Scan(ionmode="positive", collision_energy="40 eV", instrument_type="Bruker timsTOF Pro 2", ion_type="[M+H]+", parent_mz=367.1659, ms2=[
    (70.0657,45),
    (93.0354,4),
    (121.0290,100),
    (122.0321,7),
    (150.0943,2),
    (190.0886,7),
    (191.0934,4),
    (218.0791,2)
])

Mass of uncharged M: 366.1580. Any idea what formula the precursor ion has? C21H23N2O4+. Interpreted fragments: 191.0934 C11H13NO2+, 190.0886 C11H12NO2+, 121.0290 C7H5O2+, 93.0354 C6H5O+, 70.0657 C4H8N+. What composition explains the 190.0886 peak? C11H12NO2+. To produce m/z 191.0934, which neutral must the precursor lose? C10H10NO2. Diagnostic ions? 70.0657 = pyrrolinium (proline/pyrrolidine immonium). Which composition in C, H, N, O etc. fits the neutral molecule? C21H22N2O4. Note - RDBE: 12. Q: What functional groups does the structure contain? amide; phenol; methoxy; benzene ring; pyrrolidine. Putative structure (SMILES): COc1ccc2c(c1)CCN2C(=O)C1CCCN1C(=O)c1ccccc1O. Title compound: 2-[2-(5-methoxy-2,3-dihydro-1H-indole-1-carbonyl)pyrrolidine-1-carbonyl]phenol.
